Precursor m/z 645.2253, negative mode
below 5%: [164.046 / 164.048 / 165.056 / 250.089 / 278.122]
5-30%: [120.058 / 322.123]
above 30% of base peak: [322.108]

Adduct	[2M-H]-
Neutral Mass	323.1158
Formula	C19H17NO4
Fragments	322.108 C19H16NO4-; 120.058 C8H8O-
Groups	carboxylic acid, benzene ring
Smiles	O=C(O)CCc1ccc(OCc2coc(-c3ccccc3)n2)cc1
Name	3-{4-[(2-phenyl-1,3-oxazol-4-yl)methoxy]phenyl}propanoic acid
Instrument	Bruker timsTOF Pro 2
Collision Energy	stepped 20/40/60 eV
Ccs	243.0
